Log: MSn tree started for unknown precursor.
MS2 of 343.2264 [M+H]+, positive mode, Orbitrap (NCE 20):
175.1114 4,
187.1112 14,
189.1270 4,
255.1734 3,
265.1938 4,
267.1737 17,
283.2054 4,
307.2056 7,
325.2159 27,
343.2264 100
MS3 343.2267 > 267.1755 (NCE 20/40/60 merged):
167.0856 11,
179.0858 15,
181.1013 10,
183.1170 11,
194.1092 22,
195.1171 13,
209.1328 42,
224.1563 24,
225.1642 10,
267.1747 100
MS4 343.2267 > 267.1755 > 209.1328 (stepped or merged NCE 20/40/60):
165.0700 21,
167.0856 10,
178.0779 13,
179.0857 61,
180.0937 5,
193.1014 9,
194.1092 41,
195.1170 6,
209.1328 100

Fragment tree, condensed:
C22H31O3+ -(C3H8O2)-> C19H23O+ -(C3H6O)-> C16H17+
- Which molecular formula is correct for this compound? C22H30O3
- Compound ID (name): megestrol
- Structure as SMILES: CC(=O)C1(O)CCC2C3C=C(C)C4=CC(=O)CCC4(C)C3CCC21C
